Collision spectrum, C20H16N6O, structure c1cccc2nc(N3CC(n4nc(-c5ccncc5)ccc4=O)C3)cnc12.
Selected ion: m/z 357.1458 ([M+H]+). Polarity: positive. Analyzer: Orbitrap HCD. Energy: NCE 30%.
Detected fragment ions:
Minor | 157.0759 [C10H9N2+] 174.0662 [C9H8N3O+]
Moderate | 200.0818 [C11H10N3O+] 212.0820 [C12H10N3O+] 357.1455 [C20H17N6O+]
Major | 184.0869 [C11H10N3+]
